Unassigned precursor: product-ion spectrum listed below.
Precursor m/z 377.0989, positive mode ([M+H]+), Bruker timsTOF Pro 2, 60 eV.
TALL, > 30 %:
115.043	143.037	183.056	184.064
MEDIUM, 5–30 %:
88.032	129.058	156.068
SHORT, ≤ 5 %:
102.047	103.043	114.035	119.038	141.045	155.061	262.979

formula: C17H21BrN4O
name: ({1-[1-(4-bromophenyl)-5-methyl-1H-pyrazole-3-carbonyl]pyrrolidin-3-yl}methyl)(methyl)amine
smiles: CNCC1CCN(C(=O)c2cc(C)n(-c3ccc(Br)cc3)n2)C1
